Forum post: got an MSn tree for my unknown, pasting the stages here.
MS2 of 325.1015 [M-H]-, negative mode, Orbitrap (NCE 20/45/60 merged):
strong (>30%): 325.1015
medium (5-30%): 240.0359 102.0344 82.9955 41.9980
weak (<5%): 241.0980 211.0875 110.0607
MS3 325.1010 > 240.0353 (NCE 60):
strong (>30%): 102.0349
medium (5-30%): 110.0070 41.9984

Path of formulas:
C18H17N2O2S- -(C5H9O)-> C13H8N2OS-
Neutral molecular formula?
C18H18N2O2S
Propose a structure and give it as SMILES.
N#Cc1cccc(C(=O)NC(c2cccs2)C2CCOCC2)c1
